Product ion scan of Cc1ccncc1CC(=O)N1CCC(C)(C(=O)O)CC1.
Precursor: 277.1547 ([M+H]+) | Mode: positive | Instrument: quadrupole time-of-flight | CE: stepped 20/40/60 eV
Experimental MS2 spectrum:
277.1554=100 = C15H21N2O3+
106.0656=35 = C7H8N+
134.0605=29 = C8H8NO+
107.0732=23 = C7H9N+
98.0968=5 = C6H12N+
77.0391=4 = C6H5+
231.1498=4 = C14H19N2O+
79.0547=4 = C6H7+
144.1024=3 = C7H14NO2+
92.0500=3 = C6H6N+
93.0573=2 = C6H7N+
CCS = 169.3
